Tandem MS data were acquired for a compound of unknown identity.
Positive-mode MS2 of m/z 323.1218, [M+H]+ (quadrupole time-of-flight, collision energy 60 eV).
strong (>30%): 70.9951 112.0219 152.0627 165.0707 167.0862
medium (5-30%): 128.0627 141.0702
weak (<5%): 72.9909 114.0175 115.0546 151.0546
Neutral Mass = 322.1140
Precursor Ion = C19H19N2OS+
Formula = C19H18N2OS
Smiles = Cc1nc(CNC(=O)Cc2ccc(-c3ccccc3)cc2)cs1
Name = 2-{[1,1'-biphenyl]-4-yl}-N-[(2-methyl-1,3-thiazol-4-yl)methyl]acetamide
